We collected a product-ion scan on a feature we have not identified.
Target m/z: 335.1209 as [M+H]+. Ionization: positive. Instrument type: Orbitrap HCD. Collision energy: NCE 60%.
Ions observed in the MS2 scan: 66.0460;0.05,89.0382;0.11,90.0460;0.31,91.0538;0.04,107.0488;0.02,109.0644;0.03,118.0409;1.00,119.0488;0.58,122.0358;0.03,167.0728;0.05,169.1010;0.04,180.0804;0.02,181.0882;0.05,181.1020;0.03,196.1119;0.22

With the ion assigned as [M+H]+, the free molecule has mass 335.1209 - 1.0073 = 334.1136.
Accurate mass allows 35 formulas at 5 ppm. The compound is C20H18N2OS (-1.1 ppm, 13 rings plus double bonds).
Going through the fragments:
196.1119 C14H14N+, loss of C6H5NOS
181.0882 C13H11N+, loss of C7H8NOS
167.0728 C12H9N+, loss of C8H10NOS
119.0488 C8H7O+, loss of C12H12N2S
118.0409 C8H6O+, loss of C12H13N2S
91.0538 C7H7+, loss of C13H12N2OS; benzyl/tropylium
90.0460 C7H6+, loss of C13H13N2OS
89.0382 C7H5+, loss of C13H14N2OS
These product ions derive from Cc1ccc(NC(=O)c2ccc(CSc3ccccn3)cc2)cc1, molecular formula C20H18N2OS.
